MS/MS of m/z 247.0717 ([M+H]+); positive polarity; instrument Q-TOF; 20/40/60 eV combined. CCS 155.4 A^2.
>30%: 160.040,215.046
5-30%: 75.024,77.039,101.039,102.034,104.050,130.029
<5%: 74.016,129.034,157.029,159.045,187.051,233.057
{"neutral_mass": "246.0641", "precursor_ion": "C12H11N2O4+", "fragments": "233.057 C11H9N2O4+; 215.046 C11H7N2O3+; 77.039 C6H5+; 75.024 C6H3+", "neutral_losses": "CH4O (methanol) to 215.046", "diagnostic_ions": "77.039 = phenyl", "formula": "C12H10N2O4", "rdbe": "9", "groups": "ester; methoxy; benzene ring; pyrazole", "smiles": "COC(=O)c1cc(-c2ccc3c(c2)OCO3)[nH]n1"}
